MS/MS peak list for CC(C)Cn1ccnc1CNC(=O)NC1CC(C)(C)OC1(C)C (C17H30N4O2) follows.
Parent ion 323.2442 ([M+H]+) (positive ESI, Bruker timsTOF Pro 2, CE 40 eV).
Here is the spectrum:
strong (>30%): 137.1080 180.1140
medium (5-30%): 81.0462 124.0515
weak (<5%): 154.1345 96.0815 95.0613 83.0609 110.0974
